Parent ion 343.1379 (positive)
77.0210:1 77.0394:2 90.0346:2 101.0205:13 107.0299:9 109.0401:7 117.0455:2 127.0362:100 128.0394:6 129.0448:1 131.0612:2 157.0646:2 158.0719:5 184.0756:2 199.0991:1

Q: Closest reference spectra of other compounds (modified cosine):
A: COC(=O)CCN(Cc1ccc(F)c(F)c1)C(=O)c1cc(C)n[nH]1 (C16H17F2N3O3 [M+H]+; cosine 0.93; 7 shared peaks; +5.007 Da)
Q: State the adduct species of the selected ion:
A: [M+H]+
Q: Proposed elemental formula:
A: C18H16F2N4O
Q: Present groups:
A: amide, benzene ring, aryl fluoride
Q: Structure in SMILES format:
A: CN(Cc1ccc(F)c(F)c1)C(=O)c1ccc(-c2ncn(C)n2)cc1
Q: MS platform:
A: Bruker timsTOF Pro 2
Q: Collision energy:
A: 60 eV
Q: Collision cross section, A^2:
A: 183.9
